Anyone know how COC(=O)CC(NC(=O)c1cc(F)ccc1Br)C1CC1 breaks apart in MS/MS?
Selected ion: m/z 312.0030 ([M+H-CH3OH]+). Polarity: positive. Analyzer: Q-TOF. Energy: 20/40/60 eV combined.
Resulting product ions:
w (up to 5%)	65.0386
m (5 to 30%)	67.0544, 94.0216, 217.9619
s (over 30%)	95.0492, 172.9405, 200.9358, 269.9914
CCS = 153.8
